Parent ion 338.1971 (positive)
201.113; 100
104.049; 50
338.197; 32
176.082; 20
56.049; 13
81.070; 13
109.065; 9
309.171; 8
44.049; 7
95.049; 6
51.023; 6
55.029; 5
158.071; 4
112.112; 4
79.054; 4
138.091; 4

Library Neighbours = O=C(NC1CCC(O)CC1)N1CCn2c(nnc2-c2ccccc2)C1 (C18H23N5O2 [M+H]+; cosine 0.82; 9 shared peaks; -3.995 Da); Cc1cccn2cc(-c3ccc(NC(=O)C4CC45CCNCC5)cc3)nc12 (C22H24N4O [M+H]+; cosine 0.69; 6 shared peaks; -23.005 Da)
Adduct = [M+H]+
Formula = C19H23N5O
Fragments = 201.113 C11H13N4+, 104.049 C7H6N+, 56.049 C3H6N+
Groups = amide; secondary amine; benzene ring; piperidine
Smiles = O=C(C1CC12CCNCC2)N1CCn2c(nnc2-c2ccccc2)C1
Instrument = Orbitrap ID-X, MSn scans merged into one pseudo-MS2
Collision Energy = merged NCE 20/40/45/60
